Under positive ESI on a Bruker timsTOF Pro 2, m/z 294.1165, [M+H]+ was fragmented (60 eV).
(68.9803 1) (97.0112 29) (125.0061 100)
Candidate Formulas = C8H19N7OS2 (-0.1 ppm), C15H19NO3S (+2.2 ppm), C11H18F2N3O2P (-4.3 ppm), C11H19NO8 (-6.3 ppm); 25 CHNOPSFCl formulas within 10 ppm
Formula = C15H19NO3S
Fragments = 125.0061 C6H5OS+, 97.0112 C5H5S+
Smiles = COC(=O)C1C2CCCC2CN1C(=O)c1sccc1C
